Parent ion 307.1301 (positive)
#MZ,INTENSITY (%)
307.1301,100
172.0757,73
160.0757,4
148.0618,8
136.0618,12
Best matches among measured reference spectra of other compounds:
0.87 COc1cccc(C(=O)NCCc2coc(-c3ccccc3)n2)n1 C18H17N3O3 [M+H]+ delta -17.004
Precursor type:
[M+H]+
Candidate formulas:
C16H14N6O (-0.3 ppm), C18H17F3O (-1.1 ppm), C13H23O6P (-1.3 ppm), C15H24ClFOS (+2.6 ppm), C13H15FN6O2 (-4.0 ppm); 22 CHNOPSFCl formulas within 5 ppm
Which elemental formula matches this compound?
C16H14N6O
Major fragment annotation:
172.0757 C11H10NO+; 160.0757 C10H10NO+; 148.0618 C6H6N5+; 136.0618 C5H6N5+
Structure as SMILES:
c1ccc(-c2nc(CCNc3ncnc4[nH]ncc34)co2)cc1
MS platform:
Orbitrap ID-X
Energy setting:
NCE 20
